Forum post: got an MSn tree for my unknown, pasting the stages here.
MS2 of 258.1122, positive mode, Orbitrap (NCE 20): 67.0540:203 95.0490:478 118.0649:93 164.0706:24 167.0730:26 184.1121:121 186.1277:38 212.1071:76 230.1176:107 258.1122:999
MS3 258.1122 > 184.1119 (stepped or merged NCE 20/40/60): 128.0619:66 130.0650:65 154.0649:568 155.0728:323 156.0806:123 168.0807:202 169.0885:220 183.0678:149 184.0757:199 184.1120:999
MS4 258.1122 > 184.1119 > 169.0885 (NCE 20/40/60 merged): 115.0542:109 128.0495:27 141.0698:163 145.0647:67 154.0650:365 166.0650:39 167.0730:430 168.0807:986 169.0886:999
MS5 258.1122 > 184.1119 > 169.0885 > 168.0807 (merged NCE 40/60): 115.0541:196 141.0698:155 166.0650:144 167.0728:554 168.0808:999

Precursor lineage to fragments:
C15H16NO3+ -(C2H2O3)-> C13H14N+ -(CH3)-> C12H11N+ -(H)-> C12H10N+
Question: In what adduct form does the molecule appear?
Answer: [M+H]+
Question: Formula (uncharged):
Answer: C15H15NO3
Question: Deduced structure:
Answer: O=C(O)C1CN(C(=O)C2CC23CC3)c2ccccc21
